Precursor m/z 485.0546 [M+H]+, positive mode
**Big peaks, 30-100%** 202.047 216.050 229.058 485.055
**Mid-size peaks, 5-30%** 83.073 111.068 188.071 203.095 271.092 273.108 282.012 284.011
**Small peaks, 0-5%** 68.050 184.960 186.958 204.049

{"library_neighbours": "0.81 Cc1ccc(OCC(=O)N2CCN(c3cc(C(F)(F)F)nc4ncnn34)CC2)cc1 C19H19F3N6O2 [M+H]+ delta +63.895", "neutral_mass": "484.0470", "formula": "C18H16BrF3N6O2", "fragments": "282.012 C12H13BrNO2+, 273.108 C10H12F3N6+, 271.092 C10H10F3N6+, 216.050 C7H5F3N5+, 188.071 C11H10NO2+, 83.073 C5H9N+", "smiles": "O=C(COc1ccc(Br)cc1)N1CCN(c2cc(C(F)(F)F)nc3ncnn23)CC1", "instrument": "Bruker timsTOF Pro 2", "collision_energy": "40 eV", "ccs": "183.4"}
